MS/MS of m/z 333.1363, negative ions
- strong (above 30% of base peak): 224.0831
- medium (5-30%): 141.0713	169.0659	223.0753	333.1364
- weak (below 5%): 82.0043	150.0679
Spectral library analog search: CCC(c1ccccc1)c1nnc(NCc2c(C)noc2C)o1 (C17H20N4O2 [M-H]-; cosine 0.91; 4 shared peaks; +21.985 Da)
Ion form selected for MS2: [M-H]-
Neutral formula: C19H18N4O2
What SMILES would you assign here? Cc1noc(C)c1CNc1nnc(Cc2ccc3ccccc3c2)o1
Instrument: Bruker timsTOF Pro 2
CE: stepped 20/40/60 eV
CCS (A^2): 190.9
